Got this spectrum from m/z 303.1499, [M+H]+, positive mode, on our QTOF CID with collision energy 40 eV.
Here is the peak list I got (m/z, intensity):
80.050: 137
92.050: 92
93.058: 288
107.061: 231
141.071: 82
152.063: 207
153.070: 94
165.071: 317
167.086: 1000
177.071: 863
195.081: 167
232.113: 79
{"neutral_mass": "302.1419", "precursor_ion": "C20H19N2O+", "fragments": "195.081 C14H11O+; 177.071 C14H9+; 167.086 C13H11+; 165.071 C13H9+; 152.063 C12H8+; 107.061 C6H7N2+; 93.058 C6H7N+; 80.050 C5H6N+", "formula": "C20H18N2O", "rdbe": "13", "groups": "amide, benzene ring, pyridine", "smiles": "O=C(NCc1ccncc1)C1CC1c1cccc2ccccc12", "name": "2-(naphthalen-1-yl)-N-[(pyridin-4-yl)methyl]cyclopropane-1-carboxamide"}
